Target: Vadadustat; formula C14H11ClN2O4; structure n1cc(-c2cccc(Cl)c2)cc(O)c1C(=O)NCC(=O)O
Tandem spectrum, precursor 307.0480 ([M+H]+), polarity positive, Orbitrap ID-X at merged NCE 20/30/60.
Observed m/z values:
peak_list = {307.048: 24, 261.042: 42, 250.026: 100, 222.031: 74, 204.021: 5, 176.026: 29, 169.052: 45, 168.056: 7, 158.060: 5, 150.023: 12, 149.015: 92, 141.057: 33, 140.050: 27, 115.054: 6, 76.039: 2}
